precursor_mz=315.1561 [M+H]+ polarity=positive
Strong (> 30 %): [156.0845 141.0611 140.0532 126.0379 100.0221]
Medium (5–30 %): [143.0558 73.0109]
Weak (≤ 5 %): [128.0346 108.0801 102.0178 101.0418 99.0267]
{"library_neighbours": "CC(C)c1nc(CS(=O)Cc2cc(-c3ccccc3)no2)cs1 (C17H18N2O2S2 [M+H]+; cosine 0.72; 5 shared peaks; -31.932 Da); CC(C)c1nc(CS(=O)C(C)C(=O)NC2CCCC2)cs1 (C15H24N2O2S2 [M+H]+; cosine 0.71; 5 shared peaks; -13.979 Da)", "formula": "C15H26N2OS2", "fragments": "156.0845 C8H14NS+, 141.0611 C7H11NS+, 140.0532 C7H10NS+, 126.0379 C6H8NS+, 101.0418 C5H9S+, 100.0221 C4H6NS+, 99.0267 C5H7S+, 73.0109 C3H5S+", "smiles": "Cc1nc(C(C)(C)C)sc1C(C)NCC1(O)CCSC1", "name": "3-({[1-(2-tert-butyl-4-methyl-1,3-thiazol-5-yl)ethyl]amino}methyl)thiolan-3-ol", "instrument": "Bruker timsTOF Pro 2", "collision_energy": "60 eV", "ccs": "179.5"}
